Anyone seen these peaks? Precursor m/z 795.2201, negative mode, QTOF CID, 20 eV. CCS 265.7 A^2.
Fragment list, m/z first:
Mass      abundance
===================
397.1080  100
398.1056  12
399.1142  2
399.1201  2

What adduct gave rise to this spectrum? [2M-H]-
MONOISOTOPIC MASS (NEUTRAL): 398.1146
Empirical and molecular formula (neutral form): C20H19ClN4O3
